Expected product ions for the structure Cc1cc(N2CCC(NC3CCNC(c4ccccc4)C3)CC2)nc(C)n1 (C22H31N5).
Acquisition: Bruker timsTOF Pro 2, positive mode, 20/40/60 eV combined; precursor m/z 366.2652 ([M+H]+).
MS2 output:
|| m/z || intensity (%) ||
|| 84.0811 || 3 ||
|| 91.0547 || 10 ||
|| 107.0608 || 4 ||
|| 109.0766 || 5 ||
|| 116.0623 || 3 ||
|| 129.0701 || 2 ||
|| 131.0861 || 47 ||
|| 136.0877 || 43 ||
|| 150.1034 || 14 ||
|| 160.1129 || 26 ||
|| 162.1026 || 5 ||
|| 190.1343 || 17 ||
|| 207.1602 || 8 ||
|| 233.1764 || 5 ||
|| 262.2027 || 4 ||
|| 366.2659 || 100 ||
CCS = 199.8
